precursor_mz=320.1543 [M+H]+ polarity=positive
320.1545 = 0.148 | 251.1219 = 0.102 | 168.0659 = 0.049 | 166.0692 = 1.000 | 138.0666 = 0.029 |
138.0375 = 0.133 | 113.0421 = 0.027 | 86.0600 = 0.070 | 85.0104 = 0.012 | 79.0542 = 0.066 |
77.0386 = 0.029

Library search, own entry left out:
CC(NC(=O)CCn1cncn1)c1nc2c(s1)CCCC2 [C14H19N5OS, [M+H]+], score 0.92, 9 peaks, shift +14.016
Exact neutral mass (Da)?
319.1467
Formulas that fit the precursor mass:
C15H27ClNO2P (+0.7 ppm), C15H21N5OS (+1.1 ppm), C10H21F4N5S (+5.2 ppm), C7H17F4N9O (-6.9 ppm); 32 CHNOPSFCl formulas within 10 ppm
From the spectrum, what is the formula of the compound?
C15H21N5OS
Note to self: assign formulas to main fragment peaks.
251.1219 C13H19N2OS+; 166.0692 C9H12NS+; 138.0375 C7H8NS+; 86.0600 C4H8NO+
Proposed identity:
N-[1-(4,5,6,7-tetrahydro-1,3-benzothiazol-2-yl)ethyl]-4-(1H-1,2,4-triazol-1-yl)butanamide
What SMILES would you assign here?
C(C)(NC(=O)CCCn1cncn1)c1nc2c(s1)CCCC2
Instrument:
Bruker timsTOF Pro 2
Energy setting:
20/40/60 eV combined
CCS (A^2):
169.3
